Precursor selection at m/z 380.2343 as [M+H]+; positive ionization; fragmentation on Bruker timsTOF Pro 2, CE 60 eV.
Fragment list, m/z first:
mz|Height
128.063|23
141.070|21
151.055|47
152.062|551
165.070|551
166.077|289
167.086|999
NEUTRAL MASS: 379.2260
PRECURSOR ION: C23H30N3O2+
FRAGMENTS: 167.086 C13H11+; 166.077 C13H10+; 165.070 C13H9+
FORMULA: C23H29N3O2
RDBE: 11
GROUPS: amide, urea, benzene ring
SMILES: O=C(CCNC(=O)NC1CCCCC1)NC(c1ccccc1)c1ccccc1
